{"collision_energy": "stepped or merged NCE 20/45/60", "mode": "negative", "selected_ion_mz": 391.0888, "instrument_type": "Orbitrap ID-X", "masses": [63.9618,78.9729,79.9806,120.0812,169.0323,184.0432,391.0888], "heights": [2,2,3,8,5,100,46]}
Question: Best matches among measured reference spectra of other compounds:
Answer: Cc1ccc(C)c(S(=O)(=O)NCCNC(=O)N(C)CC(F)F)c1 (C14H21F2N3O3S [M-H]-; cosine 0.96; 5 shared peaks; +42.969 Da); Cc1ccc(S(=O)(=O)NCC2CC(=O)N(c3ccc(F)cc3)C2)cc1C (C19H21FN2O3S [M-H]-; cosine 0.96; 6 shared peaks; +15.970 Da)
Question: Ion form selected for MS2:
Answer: [M-H]-
Question: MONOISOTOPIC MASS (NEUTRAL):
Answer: 392.0961
Question: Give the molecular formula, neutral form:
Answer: C19H21ClN2O3S
Question: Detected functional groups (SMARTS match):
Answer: lactam; sulfonamide; benzene ring; aryl chloride
Question: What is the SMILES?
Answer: Cc1ccc(S(=O)(=O)NCC2CC(=O)N(c3ccc(Cl)cc3)C2)c(C)c1
